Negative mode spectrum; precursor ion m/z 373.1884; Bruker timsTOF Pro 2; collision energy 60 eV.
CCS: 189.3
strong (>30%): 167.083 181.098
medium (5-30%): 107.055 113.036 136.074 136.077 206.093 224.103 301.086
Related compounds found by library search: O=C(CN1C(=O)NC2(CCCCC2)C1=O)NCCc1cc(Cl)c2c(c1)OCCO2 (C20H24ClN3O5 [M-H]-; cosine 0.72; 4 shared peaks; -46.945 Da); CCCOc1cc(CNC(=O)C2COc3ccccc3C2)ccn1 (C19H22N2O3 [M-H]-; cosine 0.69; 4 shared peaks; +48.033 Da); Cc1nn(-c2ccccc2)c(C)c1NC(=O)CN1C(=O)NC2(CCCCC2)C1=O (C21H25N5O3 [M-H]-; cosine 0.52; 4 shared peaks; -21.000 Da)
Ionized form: [M-H]-
Give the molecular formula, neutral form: C19H26N4O4
Structure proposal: COc1nc(C)cc(C)c1CNC(=O)CN1C(=O)NC2(CCCCC2)C1=O
